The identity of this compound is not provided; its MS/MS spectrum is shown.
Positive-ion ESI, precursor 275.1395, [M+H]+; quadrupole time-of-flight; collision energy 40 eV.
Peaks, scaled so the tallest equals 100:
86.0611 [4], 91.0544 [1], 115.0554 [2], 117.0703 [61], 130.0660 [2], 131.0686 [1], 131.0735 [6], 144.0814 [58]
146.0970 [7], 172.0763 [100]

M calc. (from [M+H]+): 275.1395 - 1.0073 = 274.1322 Da
18 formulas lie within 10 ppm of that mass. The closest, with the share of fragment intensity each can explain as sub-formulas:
C15H18N2O3 +1.8 ppm, 97%
C9H19N6O2P +5.5 ppm, 97%
C13H15FN6 -7.3 ppm, 56%
C8H15FN8O2 +7.4 ppm, 97%
Tied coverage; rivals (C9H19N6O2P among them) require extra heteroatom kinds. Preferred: C15H18N2O3, +1.8 ppm, RDBE 8.
Product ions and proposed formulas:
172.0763 C11H10NO+, loss of C4H9NO2
146.0970 C10H12N+, loss of C5H7NO3
144.0814 C10H10N+, loss of C5H9NO3
131.0735 C9H9N+, loss of C6H10NO3
86.0611 C4H8NO+, loss of C11H11NO2
Best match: Cc1ccc2[nH]c(C(=O)NCCCC(=O)O)cc2c1C [C15H18N2O3]
